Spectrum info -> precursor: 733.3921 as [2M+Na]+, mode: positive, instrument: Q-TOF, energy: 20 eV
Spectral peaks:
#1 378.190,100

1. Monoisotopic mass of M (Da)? 355.2008
2. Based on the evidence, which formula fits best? C19H25N5O2
